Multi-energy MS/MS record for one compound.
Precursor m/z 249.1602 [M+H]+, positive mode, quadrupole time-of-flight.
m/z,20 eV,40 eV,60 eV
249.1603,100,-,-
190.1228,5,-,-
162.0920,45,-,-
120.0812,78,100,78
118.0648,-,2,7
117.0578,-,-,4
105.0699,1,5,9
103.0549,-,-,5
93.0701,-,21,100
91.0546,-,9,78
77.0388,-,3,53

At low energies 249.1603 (C14H21N2O2+) dominates the spectrum; 93.0701 (C7H9+) does so at high energies.
Suggest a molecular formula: C14H20N2O2. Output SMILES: CC(=O)NCc1ccccc1CN1CCOCC1.
